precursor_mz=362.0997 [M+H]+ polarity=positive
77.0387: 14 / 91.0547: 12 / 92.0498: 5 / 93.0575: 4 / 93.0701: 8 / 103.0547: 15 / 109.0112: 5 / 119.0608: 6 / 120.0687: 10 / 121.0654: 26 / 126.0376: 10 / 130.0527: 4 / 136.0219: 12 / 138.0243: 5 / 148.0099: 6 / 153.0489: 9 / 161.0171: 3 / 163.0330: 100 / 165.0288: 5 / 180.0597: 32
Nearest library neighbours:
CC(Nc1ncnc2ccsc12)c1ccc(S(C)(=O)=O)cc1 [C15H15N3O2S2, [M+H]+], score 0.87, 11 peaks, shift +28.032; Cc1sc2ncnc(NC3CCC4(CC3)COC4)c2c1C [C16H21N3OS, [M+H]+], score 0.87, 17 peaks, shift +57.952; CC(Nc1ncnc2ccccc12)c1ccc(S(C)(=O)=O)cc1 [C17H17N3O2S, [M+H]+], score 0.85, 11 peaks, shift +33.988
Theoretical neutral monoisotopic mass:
361.0919
Which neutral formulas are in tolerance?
C17H19N3O2S2 (+1.5 ppm), C13H20Cl2F3N3O (-3.1 ppm), C11H13F2N7O5 (-6.1 ppm); 108 CHNOPSFCl formulas within 10 ppm
What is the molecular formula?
C17H19N3O2S2
Main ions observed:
180.0597 C8H10N3S+, 163.0330 C8H7N2S+, 103.0547 C8H7+, 91.0547 C7H7+, 77.0387 C6H5+
double_bond_equivalents:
10
Which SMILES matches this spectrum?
Cc1sc2ncnc(NC(C)c3ccc(S(C)(=O)=O)cc3)c2c1C
Assigned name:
N-[1-(4-methanesulfonylphenyl)ethyl]-5,6-dimethylthieno[2,3-d]pyrimidin-4-amine
Instrument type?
Bruker timsTOF Pro 2
Energy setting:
60 eV
Collision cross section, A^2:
192.7
